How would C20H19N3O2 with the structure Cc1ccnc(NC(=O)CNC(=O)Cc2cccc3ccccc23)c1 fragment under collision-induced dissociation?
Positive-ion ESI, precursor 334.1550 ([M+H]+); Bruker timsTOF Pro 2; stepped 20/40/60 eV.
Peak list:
334.1561 25
316.1450 12
226.0866 4
198.0924 4
170.0968 9
166.0979 5
153.0703 7
149.0715 17
141.0706 68
121.0767 10
115.0547 10
109.0766 100
92.0500 15
